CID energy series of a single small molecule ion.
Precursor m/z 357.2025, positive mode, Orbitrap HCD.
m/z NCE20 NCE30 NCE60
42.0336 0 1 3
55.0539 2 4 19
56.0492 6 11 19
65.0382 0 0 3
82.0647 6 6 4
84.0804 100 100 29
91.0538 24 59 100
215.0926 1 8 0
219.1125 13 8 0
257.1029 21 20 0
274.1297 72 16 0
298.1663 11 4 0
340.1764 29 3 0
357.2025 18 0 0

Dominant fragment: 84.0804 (C5H10N+) at low energy, 91.0538 (C7H7+) at high energy.
adduct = [M+H]+
fragments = 340.1764 C18H22N5O2+, 298.1663 C16H20N5O+, 274.1297 C13H16N5O2+, 257.1029 C13H13N4O2+, 91.0538 C7H7+, 84.0804 C5H10N+, 56.0492 C3H6N+, 55.0539 C4H7+
formula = C18H24N6O2
smiles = NC(=O)CCN(Cc1ccccc1)C(=O)c1cn(C2CCNCC2)nn1
name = 3-{N-benzyl-1-[1-(piperidin-4-yl)-1H-1,2,3-triazol-4-yl]formamido}propanamide
